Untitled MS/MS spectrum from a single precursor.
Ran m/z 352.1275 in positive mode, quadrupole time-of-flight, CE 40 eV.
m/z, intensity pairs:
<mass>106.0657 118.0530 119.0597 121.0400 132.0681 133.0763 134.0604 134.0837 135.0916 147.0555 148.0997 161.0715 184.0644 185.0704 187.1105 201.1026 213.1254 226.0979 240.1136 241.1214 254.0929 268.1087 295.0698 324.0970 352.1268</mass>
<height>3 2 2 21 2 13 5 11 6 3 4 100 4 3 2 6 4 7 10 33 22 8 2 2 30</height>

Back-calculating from [M+H]+, 352.1275 - 1.0073 yields a neutral mass of 351.1202 Da.
Formula: C17H16F3N3O2, +2.2 ppm, RDBE 10 (one of 77 candidates at 10 ppm).
MS2 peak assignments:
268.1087 C15H14N3O2+, loss of C2H3F3
254.0929 C14H12N3O2+, loss of C3H5F3
240.1136 C14H14N3O+, loss of C3H3F3O
161.0715 C9H9N2O+, loss of C8H8F3NO
134.0837 C8H10N2+, loss of C9H7F3NO2
133.0763 C8H9N2+, loss of C9H8F3NO2
121.0400 C6H5N2O+, loss of C11H12F3NO
Fragment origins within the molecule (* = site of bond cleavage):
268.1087 *Oc1cccc(NC(=O)c2ccc(NC3CC3)nc2)c1
161.0715 *C(=O)c1ccc(NC2CC2)nc1
134.0837 *c1ccc(NC2CC2)nc1
133.0763 *c1ccc(NC2CC2)nc1
Answer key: 6-(cyclopropylamino)-N-[3-(2,2,2-trifluoroethoxy)phenyl]pyridine-3-carboxamide (C17H16F3N3O2); SMILES O=C(Nc1cccc(OCC(F)(F)F)c1)c1ccc(NC2CC2)nc1
